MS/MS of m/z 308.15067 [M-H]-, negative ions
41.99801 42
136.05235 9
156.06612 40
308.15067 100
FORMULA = C16H23NO5
PRECURSOR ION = C16H22NO5-
SMILES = COc1ccc(CC(=O)NCC2(O)CCOCC2)cc1OC
INSTRUMENT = Orbitrap ID-X
COLLISION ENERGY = 20% (normalized)
